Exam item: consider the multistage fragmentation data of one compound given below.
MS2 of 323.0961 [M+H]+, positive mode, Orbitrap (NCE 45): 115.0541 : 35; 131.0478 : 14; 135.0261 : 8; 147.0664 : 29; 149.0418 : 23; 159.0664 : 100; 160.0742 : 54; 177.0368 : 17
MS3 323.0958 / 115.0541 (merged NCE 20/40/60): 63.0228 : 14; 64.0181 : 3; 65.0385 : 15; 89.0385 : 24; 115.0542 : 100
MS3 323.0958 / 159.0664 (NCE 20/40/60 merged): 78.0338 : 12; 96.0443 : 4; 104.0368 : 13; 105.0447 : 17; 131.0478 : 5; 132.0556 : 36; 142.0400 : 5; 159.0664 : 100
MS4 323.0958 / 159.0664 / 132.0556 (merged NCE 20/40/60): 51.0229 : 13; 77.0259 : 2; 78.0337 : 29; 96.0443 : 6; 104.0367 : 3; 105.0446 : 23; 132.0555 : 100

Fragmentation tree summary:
C17H15N4OS+, minus C9H8OS gives C8H7N4+, minus CHN gives C7H6N3+
FORMULA: C17H14N4OS
SMILES: c1coc(C(CNc2ncnc3ncccc23)c2ccsc2)c1
